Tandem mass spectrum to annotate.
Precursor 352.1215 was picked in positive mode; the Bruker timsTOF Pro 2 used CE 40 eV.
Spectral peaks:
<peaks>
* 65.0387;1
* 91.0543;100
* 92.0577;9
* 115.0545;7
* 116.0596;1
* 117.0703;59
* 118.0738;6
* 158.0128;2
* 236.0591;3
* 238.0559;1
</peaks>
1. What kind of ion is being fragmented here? [M+H]+
2. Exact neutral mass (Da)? 351.1138
3. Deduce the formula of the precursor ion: C20H19ClN3O+
4. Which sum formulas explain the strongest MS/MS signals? 117.0703 C9H9+; 115.0545 C9H7+; 91.0543 C7H7+
5. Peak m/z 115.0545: C9H7+
6. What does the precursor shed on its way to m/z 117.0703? C11H10ClN3O
7. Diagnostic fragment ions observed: 91.0543 = benzyl/tropylium
8. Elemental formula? C20H18ClN3O
9. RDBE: 13
10. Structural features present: aniline nitrogen, benzene ring, aryl chloride
11. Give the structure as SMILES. O=c1c(Cl)c(NC2CCc3ccccc32)cnn1Cc1ccccc1
